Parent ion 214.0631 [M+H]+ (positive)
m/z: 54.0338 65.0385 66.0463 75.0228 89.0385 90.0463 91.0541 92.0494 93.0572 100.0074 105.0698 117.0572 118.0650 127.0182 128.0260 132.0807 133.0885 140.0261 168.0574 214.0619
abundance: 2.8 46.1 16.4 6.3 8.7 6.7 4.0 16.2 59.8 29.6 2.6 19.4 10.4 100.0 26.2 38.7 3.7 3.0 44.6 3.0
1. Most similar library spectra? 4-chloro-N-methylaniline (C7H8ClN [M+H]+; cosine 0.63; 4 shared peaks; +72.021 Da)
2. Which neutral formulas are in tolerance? C10H12ClNO2 (+0.8 ppm), C5H9F2N3O4 (-1.4 ppm), C6H13FNO4P (-3.8 ppm), C7H13ClFNO3 (-4.6 ppm); 7 CHNOPSFCl formulas within 5 ppm
3. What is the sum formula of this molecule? C10H12ClNO2
4. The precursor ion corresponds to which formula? C10H13ClNO2+
5. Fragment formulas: 168.0574 C9H11ClN+; 132.0807 C9H10N+; 128.0260 C6H7ClN+; 117.0572 C8H7N+; 93.0572 C6H7N+
6. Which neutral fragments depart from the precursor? CH2O2 (formic acid (or H2O + CO)) to 168.0574
7. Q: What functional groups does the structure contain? carboxylic acid; aniline nitrogen; benzene ring; aryl chloride
8. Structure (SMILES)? C(C)(C)(Nc1ccc(Cl)cc1)C(=O)O
9. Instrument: Orbitrap ID-X, MSn scans merged into one pseudo-MS2
10. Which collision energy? stepped or merged NCE 20/30/40/60
